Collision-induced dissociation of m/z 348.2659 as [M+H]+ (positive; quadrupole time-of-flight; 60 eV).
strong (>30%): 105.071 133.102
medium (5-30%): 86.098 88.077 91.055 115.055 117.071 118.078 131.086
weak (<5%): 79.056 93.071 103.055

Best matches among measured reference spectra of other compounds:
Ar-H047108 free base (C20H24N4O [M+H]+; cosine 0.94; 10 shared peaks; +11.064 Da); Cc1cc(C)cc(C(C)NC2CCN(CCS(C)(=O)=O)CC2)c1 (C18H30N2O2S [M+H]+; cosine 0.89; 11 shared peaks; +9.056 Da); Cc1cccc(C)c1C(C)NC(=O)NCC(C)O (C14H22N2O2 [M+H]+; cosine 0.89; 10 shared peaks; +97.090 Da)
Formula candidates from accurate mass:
C18H38NO3P (-0.9 ppm), C19H38ClNO2 (-1.4 ppm), C13H33N9S (+1.9 ppm), C20H33N3O2 (+3.9 ppm), C15H31F2N7 (-6.6 ppm); 10 CHNOPSFCl formulas within 10 ppm
Which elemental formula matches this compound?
C20H33N3O2
Please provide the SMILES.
CCC(C)(CNC(=O)NC(C)c1cc(C)ccc1C)N1CCOCC1
